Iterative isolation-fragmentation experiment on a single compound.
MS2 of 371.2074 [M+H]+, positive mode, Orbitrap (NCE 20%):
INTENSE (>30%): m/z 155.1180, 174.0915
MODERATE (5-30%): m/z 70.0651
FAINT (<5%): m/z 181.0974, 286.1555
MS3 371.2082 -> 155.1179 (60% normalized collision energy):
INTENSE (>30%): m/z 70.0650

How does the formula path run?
C20H27N4O3+ -(C12H12N2O2)-> C8H15N2O+
Formula: C20H26N4O3
Smiles: O=C(NC1CC1)C1CCCN1C(=O)NCc1ccc(N2CCCC2=O)cc1
